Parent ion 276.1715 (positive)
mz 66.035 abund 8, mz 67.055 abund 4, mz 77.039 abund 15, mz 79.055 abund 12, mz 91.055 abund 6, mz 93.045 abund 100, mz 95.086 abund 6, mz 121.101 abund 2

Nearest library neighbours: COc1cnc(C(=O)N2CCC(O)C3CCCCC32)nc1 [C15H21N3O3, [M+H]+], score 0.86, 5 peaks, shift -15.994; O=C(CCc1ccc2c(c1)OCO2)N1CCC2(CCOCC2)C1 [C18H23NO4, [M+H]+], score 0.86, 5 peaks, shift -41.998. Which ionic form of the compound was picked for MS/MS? [M+H]+. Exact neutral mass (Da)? 275.1634. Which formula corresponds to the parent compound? C15H21N3O2. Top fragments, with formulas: 93.045 C5H5N2+; 91.055 C7H7+; 79.055 C6H7+; 77.039 C6H5+; 66.035 C4H4N+. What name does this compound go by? 6-(3-cyclohexylpropanamido)pyridine-2-carboxamide. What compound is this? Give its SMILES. C(=O)(CCC1CCCCC1)Nc1cccc(C(N)=O)n1. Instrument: Bruker timsTOF Pro 2. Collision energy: 60 eV. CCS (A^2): 174.4.
